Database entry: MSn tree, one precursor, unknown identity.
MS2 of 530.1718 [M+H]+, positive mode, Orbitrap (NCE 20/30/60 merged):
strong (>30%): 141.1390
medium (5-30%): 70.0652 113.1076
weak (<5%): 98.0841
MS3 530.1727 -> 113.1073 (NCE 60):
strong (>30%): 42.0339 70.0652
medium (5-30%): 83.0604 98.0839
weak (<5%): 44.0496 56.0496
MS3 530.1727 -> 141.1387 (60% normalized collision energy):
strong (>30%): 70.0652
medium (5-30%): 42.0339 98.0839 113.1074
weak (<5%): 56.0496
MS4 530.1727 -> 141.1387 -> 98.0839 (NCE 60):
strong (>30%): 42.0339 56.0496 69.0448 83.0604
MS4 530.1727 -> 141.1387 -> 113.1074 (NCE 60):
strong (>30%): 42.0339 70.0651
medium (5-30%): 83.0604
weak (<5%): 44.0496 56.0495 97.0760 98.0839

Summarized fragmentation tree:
C26H30Cl2N5O3+ -(C20H17Cl2N3O3)-> C6H13N2+
C26H30Cl2N5O3+ -(C18H13Cl2N3O3)-> C8H17N2+ -(C3H7)-> C5H10N2+
C26H30Cl2N5O3+ -(C18H13Cl2N3O3)-> C8H17N2+ -(C2H4)-> C6H13N2+
- Molecular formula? C26H29Cl2N5O3
- Chemical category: Aminoquinolines and derivatives
- Record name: Bosutinib
- Canonical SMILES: COc1cc(Nc2c(C#N)cnc3cc(OCCCN4CCN(C)CC4)c(OC)cc23)c(Cl)cc1Cl
